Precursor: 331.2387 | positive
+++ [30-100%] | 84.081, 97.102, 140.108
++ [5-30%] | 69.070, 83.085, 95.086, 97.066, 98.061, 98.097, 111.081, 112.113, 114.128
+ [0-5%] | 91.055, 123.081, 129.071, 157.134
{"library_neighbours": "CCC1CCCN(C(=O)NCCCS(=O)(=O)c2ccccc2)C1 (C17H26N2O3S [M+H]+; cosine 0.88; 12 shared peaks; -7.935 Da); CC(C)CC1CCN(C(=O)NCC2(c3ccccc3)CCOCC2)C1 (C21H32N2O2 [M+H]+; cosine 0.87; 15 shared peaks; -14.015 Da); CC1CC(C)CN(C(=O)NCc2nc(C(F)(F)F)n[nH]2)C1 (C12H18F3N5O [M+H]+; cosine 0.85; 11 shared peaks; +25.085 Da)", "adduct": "[M+H]+", "formula": "C20H30N2O2", "smiles": "CC1CCCN(C(=O)NCC2(c3ccccc3)CCOCC2)CC1", "instrument": "Bruker timsTOF Pro 2", "collision_energy": "40 eV", "ccs": "180.8"}
